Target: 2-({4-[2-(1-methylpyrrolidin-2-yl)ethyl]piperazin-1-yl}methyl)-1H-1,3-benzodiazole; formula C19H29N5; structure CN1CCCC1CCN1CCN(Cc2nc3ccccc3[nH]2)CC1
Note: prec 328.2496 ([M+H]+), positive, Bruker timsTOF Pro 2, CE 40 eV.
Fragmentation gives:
Big peaks: m/z 84.0806, 112.1122, 113.1079
Mid-size peaks: m/z 70.0648, 97.0761, 98.0845, 111.0915, 131.0604
